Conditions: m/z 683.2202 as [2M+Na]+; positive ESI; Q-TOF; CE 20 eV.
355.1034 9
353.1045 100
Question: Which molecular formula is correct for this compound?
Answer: C16H18N4O2S
Question: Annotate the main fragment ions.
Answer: 353.1045 C16H18N4NaO2S+
